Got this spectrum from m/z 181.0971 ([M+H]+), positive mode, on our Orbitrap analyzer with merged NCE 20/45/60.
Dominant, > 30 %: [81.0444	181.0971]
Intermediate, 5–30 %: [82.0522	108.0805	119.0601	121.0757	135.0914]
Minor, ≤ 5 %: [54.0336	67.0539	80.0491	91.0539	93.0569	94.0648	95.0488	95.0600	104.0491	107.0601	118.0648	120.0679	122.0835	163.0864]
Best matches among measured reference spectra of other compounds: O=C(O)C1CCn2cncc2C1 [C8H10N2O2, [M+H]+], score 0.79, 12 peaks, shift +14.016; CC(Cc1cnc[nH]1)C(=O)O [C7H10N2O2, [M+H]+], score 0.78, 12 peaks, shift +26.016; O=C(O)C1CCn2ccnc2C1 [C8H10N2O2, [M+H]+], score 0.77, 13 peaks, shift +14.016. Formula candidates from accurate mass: C9H12N2O2 (-0.3 ppm), C4H13ClN6 (+4.5 ppm). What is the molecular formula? C9H12N2O2. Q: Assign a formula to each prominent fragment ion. 135.0914 C8H11N2+, 121.0757 C7H9N2+, 119.0601 C7H7N2+, 82.0522 C4H6N2+, 81.0444 C4H5N2+. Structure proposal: C1(CC(=O)O)CCn2cncc2C1.
